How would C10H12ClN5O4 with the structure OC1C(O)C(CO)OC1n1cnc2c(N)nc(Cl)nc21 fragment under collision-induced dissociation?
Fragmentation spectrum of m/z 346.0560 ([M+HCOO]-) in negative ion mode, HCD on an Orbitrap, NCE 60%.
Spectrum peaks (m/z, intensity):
intense (30-100%): 168.0083; 132.0314
moderate (5-30%): 66.0094; 44.9978
faint (0-5%): 105.0206
